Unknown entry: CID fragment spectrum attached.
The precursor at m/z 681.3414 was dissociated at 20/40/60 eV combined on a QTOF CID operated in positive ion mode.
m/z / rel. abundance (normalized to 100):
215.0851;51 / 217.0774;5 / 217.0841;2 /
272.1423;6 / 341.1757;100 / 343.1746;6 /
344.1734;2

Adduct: [2M+H]+
Precursor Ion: C28H49N12O4S2+
Fragments: 341.1757 C14H25N6O2S+, 272.1423 C12H22N3O2S+, 215.0851 C9H15N2O2S+
Formula: C14H24N6O2S
Groups: sulfonamide, pyrazole
Smiles: Cc1nn(CC(C)C)c(C)c1S(=O)(=O)NC(C)Cn1cncn1
